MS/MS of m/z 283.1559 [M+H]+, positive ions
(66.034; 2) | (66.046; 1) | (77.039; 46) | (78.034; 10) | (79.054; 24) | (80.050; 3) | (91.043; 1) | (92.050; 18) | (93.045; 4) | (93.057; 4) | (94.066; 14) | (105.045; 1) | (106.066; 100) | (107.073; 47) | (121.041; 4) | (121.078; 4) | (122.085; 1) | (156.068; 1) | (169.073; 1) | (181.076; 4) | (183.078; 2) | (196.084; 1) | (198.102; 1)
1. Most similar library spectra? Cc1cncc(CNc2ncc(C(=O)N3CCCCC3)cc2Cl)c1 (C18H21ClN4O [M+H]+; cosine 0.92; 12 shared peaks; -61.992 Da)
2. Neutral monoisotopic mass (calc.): 282.1481
3. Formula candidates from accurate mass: C16H18N4O (+2.0 ppm), C13H19FN4O2 (-2.1 ppm), C10H20F2N4O3 (-6.1 ppm); 19 CHNOPSFCl formulas within 10 ppm
4. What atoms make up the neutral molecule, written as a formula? C16H18N4O
5. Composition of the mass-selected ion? C16H19N4O+
6. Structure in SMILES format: C=CCNC(=O)c1ccc(NCc2ccc(C)nc2)nc1
7. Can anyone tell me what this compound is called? 6-{[(6-methylpyridin-3-yl)methyl]amino}-N-(prop-2-en-1-yl)pyridine-3-carboxamide
8. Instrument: Bruker timsTOF Pro 2
9. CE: 60 eV
10. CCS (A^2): 177.9
